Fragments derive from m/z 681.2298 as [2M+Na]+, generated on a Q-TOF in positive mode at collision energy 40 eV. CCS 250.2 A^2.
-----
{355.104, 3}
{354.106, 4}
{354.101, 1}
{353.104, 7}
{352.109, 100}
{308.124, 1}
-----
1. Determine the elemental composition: C17H19N3O2S
2. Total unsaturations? 10
